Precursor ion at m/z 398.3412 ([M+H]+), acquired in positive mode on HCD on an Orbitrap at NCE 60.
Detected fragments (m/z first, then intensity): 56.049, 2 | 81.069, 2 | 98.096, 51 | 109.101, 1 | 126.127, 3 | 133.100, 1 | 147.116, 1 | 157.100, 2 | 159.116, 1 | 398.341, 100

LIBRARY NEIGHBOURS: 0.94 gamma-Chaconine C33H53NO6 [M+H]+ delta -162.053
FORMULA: C27H43NO
FRAGMENTS: 126.127 C8H16N+, 98.096 C6H12N+
GROUPS: alcohol, tertiary amine, piperidine, pyrrolidine, steroid-type tetracycle
SMILES: CC1CCC2C(C)C3C(CC4C5CC=C6CC(O)CCC6(C)C5CCC43C)N2C1
NAME: Solanidine
